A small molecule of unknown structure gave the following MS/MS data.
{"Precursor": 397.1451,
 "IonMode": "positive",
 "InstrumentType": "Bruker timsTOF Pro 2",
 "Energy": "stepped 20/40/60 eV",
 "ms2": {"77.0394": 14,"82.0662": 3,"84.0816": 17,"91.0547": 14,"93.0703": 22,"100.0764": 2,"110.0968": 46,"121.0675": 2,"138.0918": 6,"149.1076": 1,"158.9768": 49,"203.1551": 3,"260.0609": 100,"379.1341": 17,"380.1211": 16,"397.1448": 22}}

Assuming [M+H]+, what neutral mass results? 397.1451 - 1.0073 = 396.1378 Da.
Even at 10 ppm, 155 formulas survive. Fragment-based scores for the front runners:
C16H21FN6O3S -0.4 ppm, 100%
C17H25N4O3PS -1.7 ppm, 100%
C20H26Cl2N2O2 +1.7 ppm, 99%
Candidates C20H26Cl2N2O2 and C16H21FN6O3S explain the spectrum equally; C20H26Cl2N2O2 is correct (+1.7 ppm, RDBE 8).
Key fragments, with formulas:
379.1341 C20H25Cl2N2O+, loss of water (H2O)
260.0609 C12H16Cl2NO+, loss of C8H11NO
158.9768 C7H5Cl2+, loss of C13H22N2O2
110.0968 C7H12N+, loss of C13H15Cl2NO2
93.0703 C7H9+, loss of C13H18Cl2N2O2
Observed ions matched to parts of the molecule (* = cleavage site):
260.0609 *N1CCC(OCc2ccc(Cl)c(Cl)c2)CC1
158.9768 *Cc1ccc(Cl)c(Cl)c1
110.0968 *C1(N)CC2(CCC2)C1
93.0703 *C1(*)CC2(CCC2)C1
Annotated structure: 2-{4-[(3,4-dichlorophenyl)methoxy]piperidine-1-carbonyl}spiro[3.3]heptan-2-amine (C20H26Cl2N2O2), NC1(C(=O)N2CCC(OCc3ccc(Cl)c(Cl)c3)CC2)CC2(CCC2)C1
